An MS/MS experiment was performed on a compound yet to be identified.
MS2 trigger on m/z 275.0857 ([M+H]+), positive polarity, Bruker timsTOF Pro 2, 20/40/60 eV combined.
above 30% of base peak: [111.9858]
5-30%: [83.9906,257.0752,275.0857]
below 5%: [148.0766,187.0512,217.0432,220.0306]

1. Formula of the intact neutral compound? C14H14N2O2S
2. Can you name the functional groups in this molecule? amide, benzene ring, thiazole
3. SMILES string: C=C(C)COc1cccc(NC(=O)c2cscn2)c1
4. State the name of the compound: N-{3-[(2-methylprop-2-en-1-yl)oxy]phenyl}-1,3-thiazole-4-carboxamide
